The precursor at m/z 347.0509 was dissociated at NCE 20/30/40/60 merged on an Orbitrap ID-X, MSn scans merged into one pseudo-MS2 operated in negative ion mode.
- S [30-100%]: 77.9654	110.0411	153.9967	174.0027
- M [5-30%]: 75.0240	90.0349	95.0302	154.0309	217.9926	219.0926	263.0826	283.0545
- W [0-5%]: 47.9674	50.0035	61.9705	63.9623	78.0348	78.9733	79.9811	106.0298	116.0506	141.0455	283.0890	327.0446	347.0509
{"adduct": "[M-H]-", "formula": "C16H13FN2O4S", "smiles": "O=C(O)c1ccc(S(=O)(=O)NCc2cc3ccccc3[nH]2)c(F)c1"}
